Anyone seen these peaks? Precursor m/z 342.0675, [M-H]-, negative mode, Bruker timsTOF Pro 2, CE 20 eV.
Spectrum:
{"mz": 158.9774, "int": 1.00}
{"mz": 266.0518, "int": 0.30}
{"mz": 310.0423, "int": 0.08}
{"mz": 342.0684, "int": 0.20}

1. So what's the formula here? C16H19Cl2NO3
2. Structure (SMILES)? COC(=O)C1(NC(=O)Cc2ccc(Cl)c(Cl)c2)CCCCC1
3. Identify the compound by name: methyl 1-[2-(3,4-dichlorophenyl)acetamido]cyclohexane-1-carboxylate
